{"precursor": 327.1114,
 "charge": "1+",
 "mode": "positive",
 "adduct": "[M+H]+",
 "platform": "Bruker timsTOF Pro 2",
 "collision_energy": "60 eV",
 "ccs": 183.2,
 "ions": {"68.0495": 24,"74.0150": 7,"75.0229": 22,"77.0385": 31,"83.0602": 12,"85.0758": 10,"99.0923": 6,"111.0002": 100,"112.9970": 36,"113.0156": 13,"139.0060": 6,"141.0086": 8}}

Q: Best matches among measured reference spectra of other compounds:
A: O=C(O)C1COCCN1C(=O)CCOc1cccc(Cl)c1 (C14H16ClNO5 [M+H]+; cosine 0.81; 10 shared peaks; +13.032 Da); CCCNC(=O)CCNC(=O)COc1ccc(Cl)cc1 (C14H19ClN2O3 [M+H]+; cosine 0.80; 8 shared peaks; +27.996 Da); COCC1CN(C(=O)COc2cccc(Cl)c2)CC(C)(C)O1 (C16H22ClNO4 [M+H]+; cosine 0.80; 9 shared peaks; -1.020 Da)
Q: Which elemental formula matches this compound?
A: C15H19ClN2O4
Q: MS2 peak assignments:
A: 111.0002 C6H4Cl+, 77.0385 C6H5+, 68.0495 C4H6N+
Q: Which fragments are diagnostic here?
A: 77.0385 = phenyl
Q: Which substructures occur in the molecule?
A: amide, carbamate, benzene ring, piperazine, aryl chloride
Q: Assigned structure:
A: CCOC(=O)N1CCN(C(=O)COc2ccc(Cl)cc2)CC1
